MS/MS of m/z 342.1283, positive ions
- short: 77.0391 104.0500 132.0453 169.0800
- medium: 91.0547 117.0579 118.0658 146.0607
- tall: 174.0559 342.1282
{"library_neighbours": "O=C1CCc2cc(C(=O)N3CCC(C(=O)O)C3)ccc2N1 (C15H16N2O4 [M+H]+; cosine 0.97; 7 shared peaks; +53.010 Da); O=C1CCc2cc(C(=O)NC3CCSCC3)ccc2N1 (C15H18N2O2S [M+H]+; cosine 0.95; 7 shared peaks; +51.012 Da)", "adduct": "[M+H]+", "formula": "C18H19N3O2S", "fragments": "174.0559 C10H8NO2+, 146.0607 C9H8NO+, 118.0658 C8H8N+", "diagnostic_ions": "91.0547 = benzyl/tropylium", "rdbe": "11", "smiles": "CC1CCc2nc(NC(=O)c3ccc4c(c3)CCC(=O)N4)sc2C1", "instrument": "Bruker timsTOF Pro 2", "collision_energy": "stepped 20/40/60 eV", "ccs": "189.3"}
